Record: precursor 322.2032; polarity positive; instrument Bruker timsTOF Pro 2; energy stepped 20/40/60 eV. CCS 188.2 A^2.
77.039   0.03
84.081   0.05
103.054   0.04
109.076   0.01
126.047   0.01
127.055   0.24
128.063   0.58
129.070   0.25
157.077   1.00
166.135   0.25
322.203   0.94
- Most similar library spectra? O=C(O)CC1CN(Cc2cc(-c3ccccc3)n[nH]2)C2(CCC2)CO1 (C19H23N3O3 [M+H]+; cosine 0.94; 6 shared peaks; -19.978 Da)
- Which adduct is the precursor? [M+H]+
- Formula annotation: C19H23N5
- Elemental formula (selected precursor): C19H24N5+
- Which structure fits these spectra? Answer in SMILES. Cn1nccc1C1CCN(Cc2cc(-c3ccccc3)[nH]n2)CC1
